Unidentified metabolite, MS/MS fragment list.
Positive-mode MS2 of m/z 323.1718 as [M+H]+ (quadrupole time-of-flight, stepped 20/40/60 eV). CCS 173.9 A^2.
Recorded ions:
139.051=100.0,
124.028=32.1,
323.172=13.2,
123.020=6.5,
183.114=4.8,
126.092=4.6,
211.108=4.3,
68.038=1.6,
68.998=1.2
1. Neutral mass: 322.1641
2. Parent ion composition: C15H23N4O4+
3. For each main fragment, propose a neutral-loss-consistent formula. 139.051 C6H7N2O2+, 124.028 C5H4N2O2+, 123.020 C5H3N2O2+
4. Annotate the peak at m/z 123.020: C5H3N2O2+
5. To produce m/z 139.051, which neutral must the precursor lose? C9H16N2O2
6. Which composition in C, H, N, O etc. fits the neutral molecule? C15H22N4O4
7. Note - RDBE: 7
8. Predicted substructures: amide; methoxy; pyrrolidine; pyrazole
9. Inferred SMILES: CNC(=O)C12CCOCC1CN(C(=O)c1cnn(C)c1OC)C2
